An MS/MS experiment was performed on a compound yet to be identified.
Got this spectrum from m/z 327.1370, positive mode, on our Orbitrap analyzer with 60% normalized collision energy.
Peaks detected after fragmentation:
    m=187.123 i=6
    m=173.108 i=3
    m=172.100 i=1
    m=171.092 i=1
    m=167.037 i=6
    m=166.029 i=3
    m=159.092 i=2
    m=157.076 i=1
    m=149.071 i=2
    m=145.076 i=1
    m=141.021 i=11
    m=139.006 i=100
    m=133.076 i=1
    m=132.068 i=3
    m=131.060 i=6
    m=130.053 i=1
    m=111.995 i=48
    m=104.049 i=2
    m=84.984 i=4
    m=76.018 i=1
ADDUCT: [M+H]+
FORMULA: C18H19ClN4
GROUPS: aniline nitrogen; benzene ring; pyridine; imidazole; aryl chloride
SMILES: n1ccc(N2CC(n3c(C(C)C)nc4ccccc43)C2)c(Cl)c1
